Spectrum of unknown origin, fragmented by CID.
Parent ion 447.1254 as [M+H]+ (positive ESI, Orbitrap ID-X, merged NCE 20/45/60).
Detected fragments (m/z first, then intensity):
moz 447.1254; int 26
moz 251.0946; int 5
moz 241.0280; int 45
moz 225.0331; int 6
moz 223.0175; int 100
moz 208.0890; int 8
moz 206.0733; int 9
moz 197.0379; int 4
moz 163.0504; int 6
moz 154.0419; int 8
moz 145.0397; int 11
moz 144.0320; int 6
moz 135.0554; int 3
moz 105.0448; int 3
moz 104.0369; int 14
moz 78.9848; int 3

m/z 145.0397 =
C8H5N2O+
What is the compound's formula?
C21H23ClN4O3S
Connectivity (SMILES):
Cc1ccc(Cl)cc1N1CCC(CNC(=O)c2nc(S(C)(=O)=O)n3ccccc23)C1
